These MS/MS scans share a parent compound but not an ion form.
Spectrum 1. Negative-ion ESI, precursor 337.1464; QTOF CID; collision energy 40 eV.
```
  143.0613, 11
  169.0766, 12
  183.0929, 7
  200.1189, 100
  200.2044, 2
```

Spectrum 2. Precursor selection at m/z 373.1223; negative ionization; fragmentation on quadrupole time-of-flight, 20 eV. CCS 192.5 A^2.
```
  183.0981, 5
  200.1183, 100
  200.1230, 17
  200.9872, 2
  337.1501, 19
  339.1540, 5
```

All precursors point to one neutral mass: 338.1537 from 337.1464 as [M-H]-; 338.1529 from 373.1223 as [M+Cl]-.
Composition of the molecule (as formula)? C19H19FN4O. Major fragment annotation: from the [M+Cl]- precursor, 337.1501 C19H18FN4O-; 200.1183 C12H14N3-. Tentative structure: CCC(NC(=O)Nc1ccc(F)cc1)c1nc(-c2ccccc2)c[nH]1.
